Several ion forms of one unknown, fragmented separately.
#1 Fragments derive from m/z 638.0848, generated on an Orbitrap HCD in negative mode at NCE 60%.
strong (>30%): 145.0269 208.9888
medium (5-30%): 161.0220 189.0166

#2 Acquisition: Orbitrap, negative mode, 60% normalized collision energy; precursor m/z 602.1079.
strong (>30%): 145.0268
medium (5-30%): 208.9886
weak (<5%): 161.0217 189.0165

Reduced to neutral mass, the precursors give 603.1154 from 638.0848 as [M+Cl]-, 603.1152 from 602.1079 as [M-H]-.
FORMULA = C27H23F6NO6S
FRAGMENTS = from the [M-H]- precursor, 208.9886 C7H4F3O2S-, 161.0217 C7H4F3O-, 145.0268 C7H4F3-
NAME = Cintirorgon
SMILES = CC(C)(CC1CN(S(=O)(=O)c2cccc(C(F)(F)F)c2)c2cc(-c3cc(F)cc(OC(F)F)c3)ccc2O1)C(=O)O
